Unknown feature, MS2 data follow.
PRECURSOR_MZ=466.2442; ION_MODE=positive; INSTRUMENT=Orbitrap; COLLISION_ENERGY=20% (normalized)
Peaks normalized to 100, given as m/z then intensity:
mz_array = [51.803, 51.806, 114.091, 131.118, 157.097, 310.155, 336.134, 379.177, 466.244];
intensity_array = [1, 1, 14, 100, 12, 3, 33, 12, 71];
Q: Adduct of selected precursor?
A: [M+H]+
Q: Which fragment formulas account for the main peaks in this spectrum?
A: 379.177 C21H23N4O3+, 336.134 C19H18N3O3+, 157.097 C7H13N2O2+, 131.118 C6H15N2O+, 114.091 C6H12NO+
Q: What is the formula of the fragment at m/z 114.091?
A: C6H12NO+
Q: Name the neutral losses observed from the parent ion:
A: C4H9NO (morpholine) to 379.177
Q: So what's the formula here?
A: C25H31N5O4
Q: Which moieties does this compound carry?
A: ketone, tertiary amine, urea, benzene ring, pyridine, morpholine
Q: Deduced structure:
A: O=C(NCCN1CCOCC1)Nc1ccc(C(=O)C=Cc2cccc(N3CCOCC3)n2)cc1
